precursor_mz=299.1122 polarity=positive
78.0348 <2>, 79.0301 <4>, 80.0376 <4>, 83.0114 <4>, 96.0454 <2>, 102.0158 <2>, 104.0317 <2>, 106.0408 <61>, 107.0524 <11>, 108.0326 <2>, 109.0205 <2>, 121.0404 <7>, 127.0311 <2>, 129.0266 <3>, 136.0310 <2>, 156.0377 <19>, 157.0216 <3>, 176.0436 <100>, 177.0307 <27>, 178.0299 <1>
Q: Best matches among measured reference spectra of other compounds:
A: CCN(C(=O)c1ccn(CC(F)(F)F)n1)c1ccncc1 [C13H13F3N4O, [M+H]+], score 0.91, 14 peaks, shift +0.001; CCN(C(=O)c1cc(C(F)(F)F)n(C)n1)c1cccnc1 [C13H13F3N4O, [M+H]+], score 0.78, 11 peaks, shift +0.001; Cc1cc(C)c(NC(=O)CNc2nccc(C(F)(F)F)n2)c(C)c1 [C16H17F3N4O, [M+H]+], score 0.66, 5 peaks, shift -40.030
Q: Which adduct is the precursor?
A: [M+H]+
Q: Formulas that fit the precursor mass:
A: C10H14F4N4O2 (-1.2 ppm), C13H13F3N4O (+2.6 ppm), C15H22O2S2 (-4.0 ppm), C10H20ClFN4OS (+6.3 ppm), C9H20Cl2N6O (-8.9 ppm); 38 CHNOPSFCl formulas within 10 ppm
Q: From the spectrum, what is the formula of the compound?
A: C13H13F3N4O
Q: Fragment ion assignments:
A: 176.0436 C6H5F3N3+, 121.0404 C6H5N2O+, 83.0114 C2H2F3+
Q: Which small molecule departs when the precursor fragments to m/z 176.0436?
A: C7H9NO
Q: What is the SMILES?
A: CCN(C(=O)c1ccn(CC(F)(F)F)n1)c1cccnc1
Q: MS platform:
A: Bruker timsTOF Pro 2
Q: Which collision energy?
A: 60 eV
Q: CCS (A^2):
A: 163.8
